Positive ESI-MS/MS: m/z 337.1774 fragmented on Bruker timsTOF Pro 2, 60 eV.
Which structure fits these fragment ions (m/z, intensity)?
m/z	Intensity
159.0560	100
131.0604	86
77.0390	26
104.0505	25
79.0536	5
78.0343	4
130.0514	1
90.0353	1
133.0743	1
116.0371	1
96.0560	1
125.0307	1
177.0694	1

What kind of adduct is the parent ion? [M+H]+
Provide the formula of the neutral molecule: C18H20N6O
Structure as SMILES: Cc1ccn2cc(C(=O)N3CCC(Nc4cccnn4)CC3)nc2c1
Annotated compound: N-(1-{7-methylimidazo[1,2-a]pyridine-2-carbonyl}piperidin-4-yl)pyridazin-3-amine
